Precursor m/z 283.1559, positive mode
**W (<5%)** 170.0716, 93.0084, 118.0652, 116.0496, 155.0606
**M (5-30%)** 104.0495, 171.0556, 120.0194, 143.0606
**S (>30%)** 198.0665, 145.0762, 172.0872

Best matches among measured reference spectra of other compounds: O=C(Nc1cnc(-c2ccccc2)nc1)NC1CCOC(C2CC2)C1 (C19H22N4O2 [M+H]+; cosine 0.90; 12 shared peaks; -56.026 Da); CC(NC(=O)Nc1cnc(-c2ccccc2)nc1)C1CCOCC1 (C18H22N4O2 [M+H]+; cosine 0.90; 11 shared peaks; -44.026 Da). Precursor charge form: [M+H]+. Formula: C16H18N4O. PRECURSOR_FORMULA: C16H19N4O+. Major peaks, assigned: 198.0665 C11H8N3O+; 172.0872 C10H10N3+; 120.0194 C5H2N3O+. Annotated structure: CC1(NC(=O)Nc2cnc(-c3ccccc3)nc2)CCC1. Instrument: Orbitrap ID-X. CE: 60% (normalized).
